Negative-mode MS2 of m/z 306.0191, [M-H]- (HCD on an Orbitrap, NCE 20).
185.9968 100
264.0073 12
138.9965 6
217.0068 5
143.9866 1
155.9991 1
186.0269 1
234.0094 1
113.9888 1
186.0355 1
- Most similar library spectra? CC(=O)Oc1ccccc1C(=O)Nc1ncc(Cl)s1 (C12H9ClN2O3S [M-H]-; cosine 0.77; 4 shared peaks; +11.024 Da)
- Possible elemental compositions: C12H9N3O5S (+0.3 ppm), C12H15ClFNOS2 (-1.3 ppm), C9H10FN3O6S (-3.4 ppm); 35 CHNOPSFCl formulas within 5 ppm
- Formula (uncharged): C12H9N3O5S
- Compound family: Benzenoids > Benzene and substituted derivatives > Benzoic acids and derivatives
- Deduced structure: CC(=O)Oc1ccccc1C(=O)Nc1ncc([N+](=O)[O-])s1
- Which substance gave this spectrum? Nitazoxanide
